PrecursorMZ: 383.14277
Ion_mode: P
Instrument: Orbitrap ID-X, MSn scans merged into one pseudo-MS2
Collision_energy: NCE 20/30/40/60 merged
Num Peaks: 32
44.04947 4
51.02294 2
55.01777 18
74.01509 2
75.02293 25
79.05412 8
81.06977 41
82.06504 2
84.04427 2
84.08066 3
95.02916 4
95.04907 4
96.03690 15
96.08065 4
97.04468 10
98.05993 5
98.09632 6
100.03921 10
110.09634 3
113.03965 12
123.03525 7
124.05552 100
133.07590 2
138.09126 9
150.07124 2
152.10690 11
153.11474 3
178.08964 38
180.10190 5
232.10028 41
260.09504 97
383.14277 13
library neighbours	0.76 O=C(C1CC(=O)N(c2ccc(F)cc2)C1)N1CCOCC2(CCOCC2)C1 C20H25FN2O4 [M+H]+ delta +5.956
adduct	[M+H]+
neutral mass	382.1363
formula	C18H23FN2O4S
smiles	CS(=O)(=O)CC1CCCN(C(=O)C2CC(=O)N(c3cccc(F)c3)C2)C1
